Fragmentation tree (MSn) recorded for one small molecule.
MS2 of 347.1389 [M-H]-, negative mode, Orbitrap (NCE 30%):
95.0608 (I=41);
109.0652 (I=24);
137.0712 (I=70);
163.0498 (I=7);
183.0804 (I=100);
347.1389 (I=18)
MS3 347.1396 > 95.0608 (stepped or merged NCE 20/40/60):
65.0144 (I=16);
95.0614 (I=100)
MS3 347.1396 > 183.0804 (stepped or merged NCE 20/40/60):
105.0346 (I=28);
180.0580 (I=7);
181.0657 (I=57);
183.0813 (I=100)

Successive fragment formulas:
C21H19N2O3- -(C16H12O3)-> C5H7N2-
C21H19N2O3- -(C8H8N2O2)-> C13H11O-
Give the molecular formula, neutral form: C21H20N2O3. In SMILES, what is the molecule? O=C(NN=C(C)c1ccc(C)o1)C(O)(c1ccccc1)c1ccccc1.
